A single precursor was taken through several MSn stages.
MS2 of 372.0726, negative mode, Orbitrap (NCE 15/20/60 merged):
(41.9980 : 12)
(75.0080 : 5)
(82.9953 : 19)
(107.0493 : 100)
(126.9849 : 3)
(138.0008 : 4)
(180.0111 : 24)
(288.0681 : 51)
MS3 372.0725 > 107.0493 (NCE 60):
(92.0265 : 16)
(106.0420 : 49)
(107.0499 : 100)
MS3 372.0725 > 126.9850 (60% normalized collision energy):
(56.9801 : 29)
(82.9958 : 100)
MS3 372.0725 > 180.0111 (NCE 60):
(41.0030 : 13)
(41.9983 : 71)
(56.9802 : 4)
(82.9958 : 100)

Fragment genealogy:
C19H18NO3S2- -(C12H11NO2S2)-> C7H7O-
C19H18NO3S2- -(C11H12OS)-> C8H6NO2S-
Fragmented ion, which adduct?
[M-H]-
State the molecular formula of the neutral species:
C19H19NO3S2
Compound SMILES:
Cc1ccccc1OCC(=O)NCC(O)(c1cccs1)c1cccs1
